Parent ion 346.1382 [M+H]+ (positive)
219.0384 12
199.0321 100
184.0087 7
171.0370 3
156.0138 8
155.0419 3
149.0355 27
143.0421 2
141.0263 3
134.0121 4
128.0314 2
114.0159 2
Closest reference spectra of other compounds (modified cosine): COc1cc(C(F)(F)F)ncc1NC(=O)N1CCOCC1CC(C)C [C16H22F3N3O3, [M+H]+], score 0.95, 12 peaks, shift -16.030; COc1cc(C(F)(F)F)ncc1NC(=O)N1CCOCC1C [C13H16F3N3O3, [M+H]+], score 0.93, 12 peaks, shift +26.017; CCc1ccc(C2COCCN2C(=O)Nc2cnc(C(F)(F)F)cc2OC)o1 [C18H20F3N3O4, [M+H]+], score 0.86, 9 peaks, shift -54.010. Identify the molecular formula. C15H18F3N3O3. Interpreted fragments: 219.0384 C8H6F3N2O2+; 155.0419 C7H5F2N2+. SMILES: COc1cc(C(F)(F)F)ncc1NC(=O)N1CCOCC1C1CC1. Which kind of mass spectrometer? Bruker timsTOF Pro 2. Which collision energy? 60 eV. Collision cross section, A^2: 179.8.
